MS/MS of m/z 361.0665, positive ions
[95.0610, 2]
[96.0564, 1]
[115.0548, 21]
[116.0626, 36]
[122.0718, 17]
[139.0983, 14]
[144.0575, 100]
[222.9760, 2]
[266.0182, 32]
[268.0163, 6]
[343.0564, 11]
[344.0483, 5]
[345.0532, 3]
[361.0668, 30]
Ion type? [M+H]+. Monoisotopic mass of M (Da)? 360.0586. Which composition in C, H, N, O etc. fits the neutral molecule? C16H17BrN4O. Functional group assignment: amide; benzene ring; aryl bromide. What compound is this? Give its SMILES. O=C(NCCNc1cnccn1)C1CC1c1ccc(Br)cc1. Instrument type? Bruker timsTOF Pro 2. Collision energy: 20/40/60 eV combined. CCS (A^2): 187.2.
